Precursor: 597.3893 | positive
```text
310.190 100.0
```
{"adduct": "[2M+Na]+", "neutral_mass": "287.1998", "formula": "C17H25N3O", "precursor_ion": "C34H50N6NaO2+", "fragments": "310.190 C17H25N3NaO+", "rdbe": "7", "instrument": "Bruker timsTOF Pro 2", "collision_energy": "20 eV", "ccs": "238.8"}
